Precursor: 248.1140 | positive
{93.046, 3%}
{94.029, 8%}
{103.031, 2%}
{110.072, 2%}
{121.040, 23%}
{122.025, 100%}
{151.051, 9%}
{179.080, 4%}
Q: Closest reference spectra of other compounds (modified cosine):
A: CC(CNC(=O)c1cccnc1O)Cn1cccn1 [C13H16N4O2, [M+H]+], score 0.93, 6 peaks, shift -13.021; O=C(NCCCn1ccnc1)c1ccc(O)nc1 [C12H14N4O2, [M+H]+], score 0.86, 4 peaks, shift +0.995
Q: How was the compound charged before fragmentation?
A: [M+H]+
Q: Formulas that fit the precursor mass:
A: C11H13N5O2 (-0.8 ppm), C8H17ClF3N3 (+1.7 ppm), C6H16F3N5S (-4.6 ppm); 11 CHNOPSFCl formulas within 10 ppm
Q: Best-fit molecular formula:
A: C11H13N5O2
Q: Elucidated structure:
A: O=C(NCCCn1cncn1)c1cccnc1O
Q: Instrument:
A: Bruker timsTOF Pro 2
Q: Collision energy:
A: 40 eV
Q: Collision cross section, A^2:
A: 154.8
